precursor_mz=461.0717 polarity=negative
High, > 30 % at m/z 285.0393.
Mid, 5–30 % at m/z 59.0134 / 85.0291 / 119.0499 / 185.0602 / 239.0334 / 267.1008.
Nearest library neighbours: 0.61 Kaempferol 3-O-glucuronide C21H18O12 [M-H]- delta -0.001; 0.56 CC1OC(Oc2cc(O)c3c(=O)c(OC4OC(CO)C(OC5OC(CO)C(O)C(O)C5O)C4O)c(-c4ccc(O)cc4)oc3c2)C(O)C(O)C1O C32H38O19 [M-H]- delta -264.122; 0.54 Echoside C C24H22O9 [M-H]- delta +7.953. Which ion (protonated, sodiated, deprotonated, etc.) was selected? [M-H]-. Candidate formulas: C27H20Cl2O3 (+0.1 ppm), C21H18O12 (-1.8 ppm), C18H10F4N8O3 (-4.8 ppm); 218 CHNOPSFCl formulas within 5 ppm. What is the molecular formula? C21H18O12. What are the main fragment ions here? 285.0393 C15H9O6-; 239.0334 C14H7O4-; 85.0291 C4H5O2-; 59.0134 C2H3O2-. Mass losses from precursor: C6H8O6 (an anhydro-hexuronic acid) to 285.0393. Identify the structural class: Flavonoids / Flavonoid glycosides. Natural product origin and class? Shikimates and Phenylpropanoids > Flavonoids. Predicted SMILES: c1c(OC2OC(C(=O)O)C(O)C(O)C2O)c(O)c(O)c2c(=O)cc(-c3ccc(O)cc3)oc12. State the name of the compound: Scutellarin. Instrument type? Orbitrap ID-X. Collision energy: NCE 60.
